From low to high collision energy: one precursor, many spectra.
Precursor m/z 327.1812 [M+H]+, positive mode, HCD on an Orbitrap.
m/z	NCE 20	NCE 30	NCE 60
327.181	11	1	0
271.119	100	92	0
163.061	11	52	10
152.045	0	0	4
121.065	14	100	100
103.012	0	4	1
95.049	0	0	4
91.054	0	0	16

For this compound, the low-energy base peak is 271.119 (C14H15N4O2+) and the high-energy base peak is 121.065 (C8H9O+).
Fragments: 271.119 C14H15N4O2+; 163.061 C7H7N4O+; 121.065 C8H9O+; 91.054 C7H7+
Formula: C18H22N4O2
Smiles: COc1cccc(Cn2nc(C)c3cnn(C(C)(C)C)c3c2=O)c1
